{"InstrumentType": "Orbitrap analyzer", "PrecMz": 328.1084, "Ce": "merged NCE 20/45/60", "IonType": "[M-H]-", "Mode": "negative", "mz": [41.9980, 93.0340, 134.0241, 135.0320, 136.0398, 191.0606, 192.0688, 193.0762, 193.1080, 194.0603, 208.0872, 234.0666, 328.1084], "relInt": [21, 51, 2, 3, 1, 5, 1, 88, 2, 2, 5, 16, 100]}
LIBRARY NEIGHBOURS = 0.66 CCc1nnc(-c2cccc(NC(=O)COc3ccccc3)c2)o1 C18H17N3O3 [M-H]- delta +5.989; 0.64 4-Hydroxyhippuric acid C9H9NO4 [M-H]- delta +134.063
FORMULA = C20H15N3O2
PRECURSOR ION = C20H14N3O2-
DIAGNOSTIC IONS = 41.9980 = cyanate
SMILES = O=C(NNc1c2ccccc2nc2ccccc12)c1ccc(O)cc1
NAME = N'-(acridin-9-yl)-4-hydroxybenzohydrazide
